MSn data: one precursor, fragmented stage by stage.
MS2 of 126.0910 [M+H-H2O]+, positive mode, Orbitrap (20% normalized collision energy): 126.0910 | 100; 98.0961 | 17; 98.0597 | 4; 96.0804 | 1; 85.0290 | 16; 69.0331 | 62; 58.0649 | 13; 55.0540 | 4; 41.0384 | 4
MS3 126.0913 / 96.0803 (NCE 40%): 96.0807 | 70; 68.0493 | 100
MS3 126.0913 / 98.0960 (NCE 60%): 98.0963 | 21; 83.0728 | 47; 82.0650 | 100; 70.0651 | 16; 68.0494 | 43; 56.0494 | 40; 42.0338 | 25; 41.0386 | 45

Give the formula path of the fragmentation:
C7H12NO+, minus CH2O gives C6H10N+
C7H12NO+, minus CO gives C6H12N+
formula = C7H13NO2
smiles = C1CC(C(=O)O)C(CC)N1
name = 2-ethylpyrrolidine-3-carboxylic acid
